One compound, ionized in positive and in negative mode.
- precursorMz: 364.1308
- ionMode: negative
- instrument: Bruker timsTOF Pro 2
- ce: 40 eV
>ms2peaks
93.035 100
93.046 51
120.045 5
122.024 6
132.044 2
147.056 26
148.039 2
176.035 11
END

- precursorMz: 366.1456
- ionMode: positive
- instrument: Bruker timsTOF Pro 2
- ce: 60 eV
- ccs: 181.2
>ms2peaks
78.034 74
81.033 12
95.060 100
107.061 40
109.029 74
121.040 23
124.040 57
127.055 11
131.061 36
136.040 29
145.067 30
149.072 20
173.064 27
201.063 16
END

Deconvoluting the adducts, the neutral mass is 365.1381 from 364.1308 as [M-H]-, 365.1383 from 366.1456 as [M+H]+.
Formula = C20H19N3O4
Fragments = from the [M-H]- precursor, 176.035 C9H6NO3-; 147.056 C8H7N2O-; 122.024 C6H4NO2-; 93.046 C5H5N2-; 93.035 C6H5O-
Smiles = c1cccc(NC(=O)CCNC(=O)c2occc2COc2ccccc2)n1
Name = 3-{[3-(phenoxymethyl)furan-2-yl]formamido}-N-(pyridin-2-yl)propanamide
